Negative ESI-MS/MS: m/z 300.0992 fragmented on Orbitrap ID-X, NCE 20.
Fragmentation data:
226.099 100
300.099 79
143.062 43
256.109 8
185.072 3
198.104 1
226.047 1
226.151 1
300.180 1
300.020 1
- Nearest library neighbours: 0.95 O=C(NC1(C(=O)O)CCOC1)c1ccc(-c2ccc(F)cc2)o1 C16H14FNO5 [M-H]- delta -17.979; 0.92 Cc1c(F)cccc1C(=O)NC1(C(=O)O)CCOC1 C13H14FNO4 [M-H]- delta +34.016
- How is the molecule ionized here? [M-H]-
- Possible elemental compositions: C15H15N3O4 (+0.7 ppm), C11H19F3NO3P (+3.4 ppm), C11H22F2NO2PS (-4.0 ppm), C9H16N7O3P (+4.2 ppm), C18H14F3N (-4.5 ppm); 18 CHNOPSFCl formulas within 5 ppm
- Suggest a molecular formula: C15H15N3O4
- For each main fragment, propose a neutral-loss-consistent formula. 256.109 C14H14N3O2-; 226.099 C13H12N3O-; 143.062 C9H7N2-
- Inferred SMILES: O=C(NC1(C(=O)O)CCOC1)c1ccn(-c2ccccc2)n1
